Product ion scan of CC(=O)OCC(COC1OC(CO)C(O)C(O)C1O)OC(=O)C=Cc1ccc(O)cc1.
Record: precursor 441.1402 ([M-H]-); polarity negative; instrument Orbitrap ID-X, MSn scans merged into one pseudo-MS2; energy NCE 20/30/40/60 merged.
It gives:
**s (30-100%)** 117.035 [C8H5O-]; 119.050 [C8H7O-]; 145.029 [C9H5O2-]; 163.040 [C9H7O3-]; 381.119 [C18H21O9-]
**m (5-30%)** 59.013 [C2H3O2-]; 89.040 [C7H5-]; 93.035 [C6H5O-]; 441.140 [C20H25O11-]
**w (0-5%)** 116.027 [C8H4O-]; 118.042 [C8H6O-]; 399.129 [C18H23O10-]
